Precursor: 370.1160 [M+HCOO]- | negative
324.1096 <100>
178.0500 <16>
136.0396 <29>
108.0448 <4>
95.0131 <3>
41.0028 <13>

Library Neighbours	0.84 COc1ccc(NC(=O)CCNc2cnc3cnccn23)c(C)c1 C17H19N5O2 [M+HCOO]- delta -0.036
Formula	C16H15N5O3
Fragments	324.1096 C16H14N5O3-; 108.0448 C6H6NO-; 41.0028 C2HO-
Smiles	O=C(CCNc1cnc2cnccn12)Nc1ccc2c(c1)OCO2
Name	N-(2H-1,3-BENZODIOXOL-5-YL)-3-({IMIDAZO[1,2-A]PYRAZIN-3-YL}AMINO)PROPANAMIDE
Instrument	Orbitrap ID-X
Collision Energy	merged NCE 15/20/60
